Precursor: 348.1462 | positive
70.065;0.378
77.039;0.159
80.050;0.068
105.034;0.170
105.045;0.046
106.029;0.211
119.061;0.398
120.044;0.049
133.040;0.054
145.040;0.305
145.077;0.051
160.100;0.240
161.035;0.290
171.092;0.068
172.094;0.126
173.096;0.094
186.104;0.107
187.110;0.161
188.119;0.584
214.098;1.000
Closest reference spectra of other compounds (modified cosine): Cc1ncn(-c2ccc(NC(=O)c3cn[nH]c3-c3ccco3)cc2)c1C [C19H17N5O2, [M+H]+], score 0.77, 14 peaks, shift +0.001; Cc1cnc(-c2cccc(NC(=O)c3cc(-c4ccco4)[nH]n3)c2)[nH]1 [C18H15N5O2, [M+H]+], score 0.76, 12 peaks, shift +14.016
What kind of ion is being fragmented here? [M+H]+
Elemental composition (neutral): C19H17N5O2
Precursor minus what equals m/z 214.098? C7H6N2O
Annotated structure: Cc1nc(-c2ccc(NC(=O)c3cc(-c4ccco4)[nH]n3)cc2)[nH]c1C
MS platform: Bruker timsTOF Pro 2
Collision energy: 60 eV
Collision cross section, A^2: 194.6
